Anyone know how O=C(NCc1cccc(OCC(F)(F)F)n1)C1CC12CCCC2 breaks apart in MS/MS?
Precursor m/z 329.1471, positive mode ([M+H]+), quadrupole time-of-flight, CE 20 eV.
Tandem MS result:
| Product m/z | relative abundance | ion |
| --- | --- | --- |
| 79.0556 | 3 |  |
| 95.0869 | 9 | C7H11+ |
| 105.0711 | 2 |  |
| 123.0814 | 100 |  |
| 190.0486 | 4 | C8H7F3NO+ |
| 207.0749 | 61 | C8H10F3N2O+ |
| 311.1376 | 7 | C16H18F3N2O+ |
| 329.1479 | 84 | C16H20F3N2O2+ |
